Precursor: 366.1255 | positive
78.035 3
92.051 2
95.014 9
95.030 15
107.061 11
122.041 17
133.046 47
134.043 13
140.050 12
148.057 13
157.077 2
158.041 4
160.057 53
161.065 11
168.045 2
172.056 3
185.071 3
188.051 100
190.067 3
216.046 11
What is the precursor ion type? [M+H]+. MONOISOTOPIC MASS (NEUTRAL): 365.1176. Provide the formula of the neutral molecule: C20H16FN3O3. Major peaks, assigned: 216.046 C12H7FNO2+; 188.051 C11H7FNO+; 161.065 C10H8FN+; 160.057 C10H7FN+; 158.041 C10H5FN+; 95.030 C6H4F+. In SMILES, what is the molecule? CC(=O)Nc1ccc(NC(=O)c2ccc(=O)n(-c3cccc(F)c3)c2)cc1. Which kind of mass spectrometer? Bruker timsTOF Pro 2. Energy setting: 60 eV. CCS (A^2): 181.4.
